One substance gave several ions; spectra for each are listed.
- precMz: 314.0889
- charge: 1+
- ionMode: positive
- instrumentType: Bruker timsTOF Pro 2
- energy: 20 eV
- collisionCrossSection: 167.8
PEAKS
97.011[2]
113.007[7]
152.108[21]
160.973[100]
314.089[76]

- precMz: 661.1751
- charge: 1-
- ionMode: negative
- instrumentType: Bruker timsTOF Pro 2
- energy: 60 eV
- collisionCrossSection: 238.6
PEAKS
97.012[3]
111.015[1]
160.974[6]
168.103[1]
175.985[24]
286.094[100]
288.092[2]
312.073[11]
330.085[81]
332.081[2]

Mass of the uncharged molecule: 331.0922 from 314.0889 as [M+H-H2O]+, 331.0912 from 661.1751 as [2M-H]-.
Q: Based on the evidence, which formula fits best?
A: C14H21NO4S2
Q: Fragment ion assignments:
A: from the [2M-H]- precursor, 330.085 C14H20NO4S2-; 312.073 C14H18NO3S2-; 286.094 C13H20NO2S2-; 175.985 C5H6NO2S2-; 160.974 C5H5O2S2-
Q: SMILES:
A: Cc1csc(S(=O)(=O)N2CCCCC2CCCC(=O)O)c1
